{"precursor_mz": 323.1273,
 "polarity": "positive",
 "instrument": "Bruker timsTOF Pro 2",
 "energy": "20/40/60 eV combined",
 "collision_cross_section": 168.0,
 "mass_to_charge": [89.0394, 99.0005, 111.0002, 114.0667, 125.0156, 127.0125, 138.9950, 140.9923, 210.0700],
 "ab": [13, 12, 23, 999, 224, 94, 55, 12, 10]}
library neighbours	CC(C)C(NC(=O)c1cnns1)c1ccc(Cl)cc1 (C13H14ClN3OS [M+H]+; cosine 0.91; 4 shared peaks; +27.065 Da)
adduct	[M+H]+
formula	C15H19ClN4O2
precursor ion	C15H20ClN4O2+
fragments	125.0156 C7H6Cl+, 114.0667 C4H8N3O+
groups	urea, benzene ring, aryl chloride
smiles	Cc1nc(CNC(=O)NCC(C)(C)c2ccccc2Cl)no1
